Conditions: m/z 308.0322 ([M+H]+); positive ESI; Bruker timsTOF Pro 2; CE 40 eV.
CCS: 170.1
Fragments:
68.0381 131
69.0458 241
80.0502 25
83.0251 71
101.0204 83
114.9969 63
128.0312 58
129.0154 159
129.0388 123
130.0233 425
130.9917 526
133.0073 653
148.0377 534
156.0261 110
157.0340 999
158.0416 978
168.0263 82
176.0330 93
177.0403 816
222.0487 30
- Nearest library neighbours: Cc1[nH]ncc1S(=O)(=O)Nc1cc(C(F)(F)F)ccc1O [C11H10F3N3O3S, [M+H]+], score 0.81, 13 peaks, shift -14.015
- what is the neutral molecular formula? C10H8F3N3O3S
- PRECURSOR_FORMULA: C10H9F3N3O3S+
- Major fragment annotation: 177.0403 C7H6F3NO+; 158.0416 C7H6F2NO+; 148.0377 C6H5F3N+; 69.0458 C3H5N2+; 68.0381 C3H4N2+
- Anyone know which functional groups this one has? phenol; aniline nitrogen; sulfonamide; benzene ring; pyrazole; trifluoromethyl
- Elucidated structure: O=S(=O)(Nc1cc(C(F)(F)F)ccc1O)c1cn[nH]c1
